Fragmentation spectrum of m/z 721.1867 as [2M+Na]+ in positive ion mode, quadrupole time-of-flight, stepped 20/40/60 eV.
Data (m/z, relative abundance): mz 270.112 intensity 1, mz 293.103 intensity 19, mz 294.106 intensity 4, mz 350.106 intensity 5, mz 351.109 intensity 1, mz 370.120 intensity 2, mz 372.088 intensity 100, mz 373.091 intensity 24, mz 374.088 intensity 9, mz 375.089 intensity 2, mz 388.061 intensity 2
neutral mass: 349.0984
formula: C17H19NO5S
smiles: CC1(C)Cc2cccc(NC(=O)c3ccc(CS(C)(=O)=O)o3)c2O1
